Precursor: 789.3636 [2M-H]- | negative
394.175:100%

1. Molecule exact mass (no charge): 395.1845
2. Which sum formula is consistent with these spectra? C22H25N3O4
3. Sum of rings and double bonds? 12
4. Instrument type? Bruker timsTOF Pro 2
5. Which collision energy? 40 eV
6. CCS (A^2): 273.3
